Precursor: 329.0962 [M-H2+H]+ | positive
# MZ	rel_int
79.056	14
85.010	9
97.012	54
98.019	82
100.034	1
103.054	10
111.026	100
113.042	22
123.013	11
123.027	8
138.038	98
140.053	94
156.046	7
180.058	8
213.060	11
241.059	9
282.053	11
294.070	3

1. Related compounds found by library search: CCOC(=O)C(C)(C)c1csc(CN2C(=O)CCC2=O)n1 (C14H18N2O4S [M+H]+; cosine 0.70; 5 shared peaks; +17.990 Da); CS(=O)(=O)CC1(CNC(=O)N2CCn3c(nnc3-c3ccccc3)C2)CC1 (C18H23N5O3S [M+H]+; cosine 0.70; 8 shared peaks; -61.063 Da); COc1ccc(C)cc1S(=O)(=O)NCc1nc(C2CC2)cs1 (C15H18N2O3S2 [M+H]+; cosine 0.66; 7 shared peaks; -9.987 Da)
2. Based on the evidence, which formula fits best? C17H18N2O3S
3. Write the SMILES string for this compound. CC(C)c1csc(CNC(=O)c2oc3ccccc3c2CO)n1
4. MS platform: Bruker timsTOF Pro 2
5. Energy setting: 40 eV
6. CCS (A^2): 177.6
